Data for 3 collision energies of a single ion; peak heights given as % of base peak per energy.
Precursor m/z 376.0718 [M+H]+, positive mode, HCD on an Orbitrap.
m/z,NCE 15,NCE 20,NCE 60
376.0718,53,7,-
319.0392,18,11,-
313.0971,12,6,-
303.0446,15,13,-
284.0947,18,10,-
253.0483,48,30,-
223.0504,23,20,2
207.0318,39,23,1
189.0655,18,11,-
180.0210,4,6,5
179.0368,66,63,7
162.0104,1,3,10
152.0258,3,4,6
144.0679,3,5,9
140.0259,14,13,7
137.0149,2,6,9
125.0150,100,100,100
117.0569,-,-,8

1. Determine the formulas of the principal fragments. 140.0259 C7H7ClN+; 125.0150 C7H6Cl+
2. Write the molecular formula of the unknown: C17H15Cl2N5O
3. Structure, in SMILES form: C(c1ccccc1Cl)n1nnc(C(=O)Nc2ccc(C)cc2Cl)c1N
